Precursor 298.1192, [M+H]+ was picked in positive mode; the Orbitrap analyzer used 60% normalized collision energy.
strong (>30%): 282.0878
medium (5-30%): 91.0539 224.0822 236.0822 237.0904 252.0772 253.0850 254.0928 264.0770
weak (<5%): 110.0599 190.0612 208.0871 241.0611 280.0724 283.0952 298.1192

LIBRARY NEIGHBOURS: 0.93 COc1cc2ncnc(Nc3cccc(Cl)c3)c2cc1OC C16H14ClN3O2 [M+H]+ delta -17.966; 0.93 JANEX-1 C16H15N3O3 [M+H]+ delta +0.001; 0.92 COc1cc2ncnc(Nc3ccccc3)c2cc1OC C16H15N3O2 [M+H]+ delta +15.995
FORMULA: C16H15N3O3
CLASS: Diazanaphthalenes / Benzodiazines
SMILES: COc1cc2ncnc(Nc3cccc(O)c3)c2cc1OC
NAME: whi-p180
